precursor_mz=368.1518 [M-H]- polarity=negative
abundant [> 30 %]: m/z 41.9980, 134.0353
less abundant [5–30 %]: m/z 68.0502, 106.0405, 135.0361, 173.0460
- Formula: C19H20FN5O2
- PRECURSOR_FORMULA: C19H19FN5O2-
- Structure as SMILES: Fc1ccc(-c2noc(-c3ccc(NCCN4CCOCC4)nc3)n2)cc1
- Record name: 5-[3-(4-FLUOROPHENYL)-1,2,4-OXADIAZOL-5-YL]-N-[2-(MORPHOLIN-4-YL)ETHYL]PYRIDIN-2-AMINE
- Which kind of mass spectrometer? Orbitrap ID-X
- Energy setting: 60% (normalized)
